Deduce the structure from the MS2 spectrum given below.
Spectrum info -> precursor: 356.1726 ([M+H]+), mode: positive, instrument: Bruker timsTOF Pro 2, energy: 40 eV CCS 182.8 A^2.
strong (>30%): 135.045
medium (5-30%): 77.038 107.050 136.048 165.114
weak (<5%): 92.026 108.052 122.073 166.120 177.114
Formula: C18H21N5O3
Groups: amide, methoxy, benzene ring
Smiles: COc1cccc(C(=O)NCC(=O)N2CCn3c(nnc3C3CC3)C2)c1
